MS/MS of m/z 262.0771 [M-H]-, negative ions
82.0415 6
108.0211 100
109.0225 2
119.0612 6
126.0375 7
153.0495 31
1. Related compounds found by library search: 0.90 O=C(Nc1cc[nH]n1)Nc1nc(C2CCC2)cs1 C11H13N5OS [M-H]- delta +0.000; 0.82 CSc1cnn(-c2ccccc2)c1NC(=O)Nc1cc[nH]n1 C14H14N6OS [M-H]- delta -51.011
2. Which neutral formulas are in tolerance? C11H13N5OS (+1.1 ppm), C8H14FN5O2S (-3.2 ppm), C16H10FN3 (-5.7 ppm), C6H13F4N5S (+6.1 ppm), C12H14N3O2P (+7.7 ppm); 19 CHNOPSFCl formulas within 10 ppm
3. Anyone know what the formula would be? C11H13N5OS
4. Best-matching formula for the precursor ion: C11H12N5OS-
5. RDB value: 8
6. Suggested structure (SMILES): n1ccc(NC(=O)Nc2nc3c(s2)CCCC3)[nH]1
7. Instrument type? Bruker timsTOF Pro 2
8. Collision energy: 40 eV
9. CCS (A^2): 160.5
